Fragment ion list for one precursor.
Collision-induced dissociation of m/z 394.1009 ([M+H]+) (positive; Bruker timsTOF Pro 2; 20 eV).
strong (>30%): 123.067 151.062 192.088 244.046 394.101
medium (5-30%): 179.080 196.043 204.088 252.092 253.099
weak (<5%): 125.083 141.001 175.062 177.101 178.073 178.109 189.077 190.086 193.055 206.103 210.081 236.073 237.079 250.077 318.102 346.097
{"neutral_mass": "393.0929", "precursor_ion": "C16H20N5O3S2+", "formula": "C16H19N5O3S2", "rdbe": "10", "groups": "sulfonamide; thioether; benzene ring; pyrazole", "smiles": "CSCCC(NS(=O)(=O)c1ccccc1)c1nc(-c2ccn(C)n2)no1", "name": "N-{1-[3-(1-methyl-1H-pyrazol-3-yl)-1,2,4-oxadiazol-5-yl]-3-(methylsulfanyl)propyl}benzenesulfonamide"}
